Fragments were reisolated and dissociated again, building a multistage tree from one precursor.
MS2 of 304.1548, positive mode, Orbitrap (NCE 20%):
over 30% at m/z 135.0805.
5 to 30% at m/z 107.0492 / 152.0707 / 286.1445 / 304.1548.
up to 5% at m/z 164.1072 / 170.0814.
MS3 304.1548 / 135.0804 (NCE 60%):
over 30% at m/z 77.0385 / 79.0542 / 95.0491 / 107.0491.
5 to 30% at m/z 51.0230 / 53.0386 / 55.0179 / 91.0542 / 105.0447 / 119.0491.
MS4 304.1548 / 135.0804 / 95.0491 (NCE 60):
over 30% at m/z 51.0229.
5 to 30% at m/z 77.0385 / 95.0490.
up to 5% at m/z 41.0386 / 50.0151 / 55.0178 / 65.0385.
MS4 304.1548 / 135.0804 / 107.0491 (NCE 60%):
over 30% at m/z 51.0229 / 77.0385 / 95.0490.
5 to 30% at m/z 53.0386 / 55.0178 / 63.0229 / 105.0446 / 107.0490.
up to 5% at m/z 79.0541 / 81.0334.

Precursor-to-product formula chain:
C17H22NO4+, minus C8H11NO3 gives C9H11O+, minus C3H4 gives C6H7O+
C17H22NO4+, minus C8H11NO3 gives C9H11O+, minus C2H4 gives C7H7O+
{"adduct": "[M+H]+", "formula": "C17H21NO4", "name": "fenoterol", "smiles": "c1(C(O)CNC(C)Cc2ccc(O)cc2)cc(O)cc(O)c1"}
